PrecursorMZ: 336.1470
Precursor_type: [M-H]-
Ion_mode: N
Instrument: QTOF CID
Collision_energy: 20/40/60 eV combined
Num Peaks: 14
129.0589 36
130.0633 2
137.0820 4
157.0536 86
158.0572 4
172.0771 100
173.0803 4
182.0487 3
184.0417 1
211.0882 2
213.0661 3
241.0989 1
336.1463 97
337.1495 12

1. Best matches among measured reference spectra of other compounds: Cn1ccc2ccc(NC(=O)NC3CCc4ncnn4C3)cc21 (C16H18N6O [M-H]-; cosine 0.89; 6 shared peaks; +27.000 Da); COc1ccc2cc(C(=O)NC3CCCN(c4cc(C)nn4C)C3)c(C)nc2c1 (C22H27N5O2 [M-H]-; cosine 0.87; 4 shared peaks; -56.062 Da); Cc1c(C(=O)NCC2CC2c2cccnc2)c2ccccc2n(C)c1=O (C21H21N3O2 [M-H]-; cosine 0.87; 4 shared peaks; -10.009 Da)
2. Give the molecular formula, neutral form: C18H19N5O2
3. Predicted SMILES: COc1cccc(-c2c[nH]cc2C(=O)NCCNc2ncccn2)c1
4. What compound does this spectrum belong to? 4-(3-methoxyphenyl)-N-{2-[(pyrimidin-2-yl)amino]ethyl}-1H-pyrrole-3-carboxamide
